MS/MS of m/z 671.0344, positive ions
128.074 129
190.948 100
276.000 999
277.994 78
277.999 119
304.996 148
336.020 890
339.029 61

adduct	[2M+H]+
formula	C13H12Cl2FNO4
fragments	336.020 C13H13Cl2FNO4+
instrument	Bruker timsTOF Pro 2
collision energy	40 eV
ccs	231.0
